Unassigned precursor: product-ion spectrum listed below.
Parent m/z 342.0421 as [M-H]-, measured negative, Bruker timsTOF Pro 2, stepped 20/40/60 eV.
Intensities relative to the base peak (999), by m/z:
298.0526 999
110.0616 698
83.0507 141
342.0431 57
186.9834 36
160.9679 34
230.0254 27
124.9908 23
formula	C14H15Cl2N3O3
smiles	O=C(O)C1(C(=O)N2CCN(c3ncc(Cl)cc3Cl)CC2)CC1
